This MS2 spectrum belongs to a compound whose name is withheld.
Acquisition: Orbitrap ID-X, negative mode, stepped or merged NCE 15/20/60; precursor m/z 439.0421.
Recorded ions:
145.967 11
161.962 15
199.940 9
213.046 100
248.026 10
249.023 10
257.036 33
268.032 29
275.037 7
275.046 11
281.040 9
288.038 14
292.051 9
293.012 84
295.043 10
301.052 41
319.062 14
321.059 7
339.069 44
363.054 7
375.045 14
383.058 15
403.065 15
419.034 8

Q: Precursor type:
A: [M-H]-
Q: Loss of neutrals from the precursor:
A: ClH (hydrogen chloride) to 403.065
Q: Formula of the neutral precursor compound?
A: C18H12ClF3N4O4
Q: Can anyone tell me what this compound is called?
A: Delafloxacin
Q: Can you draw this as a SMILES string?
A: Nc1nc(-n2cc(C(=O)O)c(=O)c3cc(F)c(N4CC(O)C4)c(Cl)c32)c(F)cc1F
